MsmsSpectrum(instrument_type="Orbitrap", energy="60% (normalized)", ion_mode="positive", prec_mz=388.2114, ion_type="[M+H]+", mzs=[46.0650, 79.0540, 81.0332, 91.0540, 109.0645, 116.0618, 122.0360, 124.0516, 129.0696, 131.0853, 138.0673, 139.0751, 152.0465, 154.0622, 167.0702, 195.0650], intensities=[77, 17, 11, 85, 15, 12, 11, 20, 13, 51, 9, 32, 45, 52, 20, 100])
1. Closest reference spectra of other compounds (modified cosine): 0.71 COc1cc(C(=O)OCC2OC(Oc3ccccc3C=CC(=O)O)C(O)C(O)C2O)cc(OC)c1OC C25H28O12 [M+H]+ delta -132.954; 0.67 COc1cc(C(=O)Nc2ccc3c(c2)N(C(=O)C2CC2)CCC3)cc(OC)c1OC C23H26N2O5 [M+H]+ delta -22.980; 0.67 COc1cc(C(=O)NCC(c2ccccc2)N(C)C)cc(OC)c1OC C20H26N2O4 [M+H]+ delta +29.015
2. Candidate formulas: C12H27F2N7O5 (-0.1 ppm), C22H29NO5 (-1.2 ppm), C12H31Cl2N9O (+3.3 ppm), C11H31ClN9O2P (+3.7 ppm), C23H25N5O (-4.6 ppm); 28 CHNOPSFCl formulas within 5 ppm
3. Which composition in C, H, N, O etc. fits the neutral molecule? C22H29NO5
4. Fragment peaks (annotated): 195.0650 C10H11O4+; 154.0622 C8H10O3+; 131.0853 C10H11+; 91.0540 C7H7+; 46.0650 C2H8N+
5. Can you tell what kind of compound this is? Benzoic acids and derivatives
6. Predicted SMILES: c1cccc(C(CC)(COC(=O)c2cc(OC)c(OC)c(OC)c2)N(C)C)c1
